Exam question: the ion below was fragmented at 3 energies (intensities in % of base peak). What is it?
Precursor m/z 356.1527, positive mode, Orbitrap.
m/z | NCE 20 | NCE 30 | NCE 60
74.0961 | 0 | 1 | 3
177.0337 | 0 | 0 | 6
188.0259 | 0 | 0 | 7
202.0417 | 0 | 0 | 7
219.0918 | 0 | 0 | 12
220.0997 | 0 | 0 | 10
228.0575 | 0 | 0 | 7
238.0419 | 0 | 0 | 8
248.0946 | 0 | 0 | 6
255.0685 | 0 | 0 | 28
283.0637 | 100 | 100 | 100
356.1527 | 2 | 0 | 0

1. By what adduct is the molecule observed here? [M+H]+
2. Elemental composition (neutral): C20H22ClN3O
3. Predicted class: Organoheterocyclic compounds > Quinolines and derivatives > Aminoquinolines and derivatives
4. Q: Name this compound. amodiaquine
5. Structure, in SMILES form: CCN(CC)Cc1cc(Nc2ccnc3cc(Cl)ccc23)ccc1O
